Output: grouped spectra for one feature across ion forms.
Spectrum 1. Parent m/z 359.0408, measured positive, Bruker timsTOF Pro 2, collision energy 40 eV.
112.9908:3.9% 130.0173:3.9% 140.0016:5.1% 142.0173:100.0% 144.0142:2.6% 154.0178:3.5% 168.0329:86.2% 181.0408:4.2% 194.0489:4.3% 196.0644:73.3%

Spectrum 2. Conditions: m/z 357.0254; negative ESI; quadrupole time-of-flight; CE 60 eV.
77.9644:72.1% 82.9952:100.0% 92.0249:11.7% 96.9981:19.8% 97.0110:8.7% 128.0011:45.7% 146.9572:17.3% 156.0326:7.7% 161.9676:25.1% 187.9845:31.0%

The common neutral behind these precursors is 358.0335 from 359.0408 as [M+H]+, 358.0327 from 357.0254 as [M-H]-.
Question: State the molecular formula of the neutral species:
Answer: C13H15ClN4O2S2
Question: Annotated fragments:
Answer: from the [M-H]- precursor, 187.9845 C6H6NO2S2-; 161.9676 C4H4NO2S2-; 128.0011 C4H3ClN3-; 82.9952 C4H3S-; 77.9644 NO2S-
Question: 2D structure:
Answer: O=S(=O)(NC1CCN(c2ncc(Cl)cn2)CC1)c1cccs1
Question: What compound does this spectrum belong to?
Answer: N-[1-(5-chloropyrimidin-2-yl)piperidin-4-yl]thiophene-2-sulfonamide
